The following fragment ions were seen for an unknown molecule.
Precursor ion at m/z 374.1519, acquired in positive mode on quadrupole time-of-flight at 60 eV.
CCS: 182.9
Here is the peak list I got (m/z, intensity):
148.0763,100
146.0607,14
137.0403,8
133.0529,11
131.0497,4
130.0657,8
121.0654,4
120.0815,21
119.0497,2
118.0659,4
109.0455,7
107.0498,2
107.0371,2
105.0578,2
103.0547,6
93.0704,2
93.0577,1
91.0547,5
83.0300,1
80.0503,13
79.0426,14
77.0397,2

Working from [M+H]+: M = 374.1519 - 1.0073 = 373.1446 Da.
At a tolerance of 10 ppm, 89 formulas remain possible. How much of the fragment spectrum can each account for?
C12H20FN9O2S +0.4 ppm, 100%
C16H21F2N3O5 -0.8 ppm, 100%
C19H20FN3O4 +2.2 ppm, 100%
C17H17F2N7O -4.4 ppm, 100%
Both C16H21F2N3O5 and C19H20FN3O4 rationalize the MS/MS pattern to the same extent, and the correct formula is C19H20FN3O4 (+2.2 ppm, RDBE 11).
What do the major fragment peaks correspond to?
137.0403 C8H6FO+, loss of C11H15N3O3
131.0497 C9H7O+, loss of C10H14FN3O3
109.0455 C7H6F+, loss of C12H15N3O4; fluorobenzyl
103.0547 C8H7+, loss of C11H14FN3O4
91.0547 C7H7+, loss of C12H14FN3O4; benzyl/tropylium
Conclusion: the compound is O=C(NCc1cc(F)cc2c1OCOC2)NC1CCOC1c1ccncc1, formula C19H20FN3O4.
